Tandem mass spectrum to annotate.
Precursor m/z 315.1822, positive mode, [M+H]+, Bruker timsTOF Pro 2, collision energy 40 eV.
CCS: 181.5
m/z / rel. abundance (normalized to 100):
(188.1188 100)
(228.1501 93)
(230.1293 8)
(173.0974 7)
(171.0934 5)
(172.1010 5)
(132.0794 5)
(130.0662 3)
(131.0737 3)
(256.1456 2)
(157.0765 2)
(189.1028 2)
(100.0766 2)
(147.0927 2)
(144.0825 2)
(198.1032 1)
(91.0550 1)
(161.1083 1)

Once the [M+H]+ adduct is accounted for, M = 315.1822 - 1.0073 = 314.1749 Da.
The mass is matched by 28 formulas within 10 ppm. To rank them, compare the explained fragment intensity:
C17H22N4O2 +2.1 ppm, 98%
C10H19FN10O +7.0 ppm, 97%
C8H24FN8O2P +1.7 ppm, 92%
C12H20F2N8 -9.5 ppm, 87%
Going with C17H22N4O2 here - most fragments fit it, +2.1 ppm off, RDBE 9.
Assigned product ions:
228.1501 C14H18N3+, loss of C3H5NO2
188.1188 C11H14N3+, loss of C6H9NO2
172.1010 C11H12N2+, loss of C6H11N2O2
171.0934 C11H11N2+, loss of C6H12N2O2
Bond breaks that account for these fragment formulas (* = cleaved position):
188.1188 *Nc1cc(-c2ccccc2C)nn1C
172.1010 *c1cc(-c2ccccc2C)nn1C
171.0934 *c1cc(-c2ccccc2C)nn1C
Best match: CC(=O)NC(C)(C)C(=O)Nc1cc(-c2ccccc2C)nn1C [C17H22N4O2]
